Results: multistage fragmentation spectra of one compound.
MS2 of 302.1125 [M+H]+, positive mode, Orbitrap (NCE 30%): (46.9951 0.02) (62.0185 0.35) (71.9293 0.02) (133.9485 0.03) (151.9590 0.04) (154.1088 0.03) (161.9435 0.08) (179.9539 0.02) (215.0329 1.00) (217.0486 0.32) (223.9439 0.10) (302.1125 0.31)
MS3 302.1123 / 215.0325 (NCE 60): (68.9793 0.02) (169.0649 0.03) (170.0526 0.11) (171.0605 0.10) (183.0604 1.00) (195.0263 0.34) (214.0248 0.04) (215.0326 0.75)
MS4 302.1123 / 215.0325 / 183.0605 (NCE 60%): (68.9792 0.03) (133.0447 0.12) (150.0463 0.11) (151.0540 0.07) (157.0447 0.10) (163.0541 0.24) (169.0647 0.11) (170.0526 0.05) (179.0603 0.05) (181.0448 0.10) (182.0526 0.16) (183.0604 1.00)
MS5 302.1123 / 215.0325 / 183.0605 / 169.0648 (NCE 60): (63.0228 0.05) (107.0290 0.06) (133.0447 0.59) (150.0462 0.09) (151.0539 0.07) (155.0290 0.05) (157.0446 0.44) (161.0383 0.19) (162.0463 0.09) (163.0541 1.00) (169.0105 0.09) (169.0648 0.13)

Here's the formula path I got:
C16H17FN3S+, minus C3H9N3 gives C13H8FS+, minus S gives C13H8F+
1. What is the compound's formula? C16H16FN3S
2. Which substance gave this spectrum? N-(4,5-dihydro-1H-imidazol-2-yl)-N-{2-[(4-fluorophenyl)sulfanyl]benzyl}amine
3. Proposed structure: Fc1ccc(Sc2ccccc2CNC2=NCCN2)cc1
